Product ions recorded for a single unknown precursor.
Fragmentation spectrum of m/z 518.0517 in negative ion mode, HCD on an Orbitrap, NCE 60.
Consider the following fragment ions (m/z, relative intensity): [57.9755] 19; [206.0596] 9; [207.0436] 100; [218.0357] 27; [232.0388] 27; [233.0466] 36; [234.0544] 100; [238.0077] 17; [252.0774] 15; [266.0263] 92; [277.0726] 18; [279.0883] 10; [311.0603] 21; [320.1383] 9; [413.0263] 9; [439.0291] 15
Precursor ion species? [M-H]-
Deduce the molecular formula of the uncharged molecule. C25H18ClN5O2S2
Canonical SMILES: N#Cc1c(N)nc(SCc2csc(-c3ccc(Cl)cc3)n2)c(C#N)c1-c1ccc(OCCO)cc1
Compound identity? Capadenoson
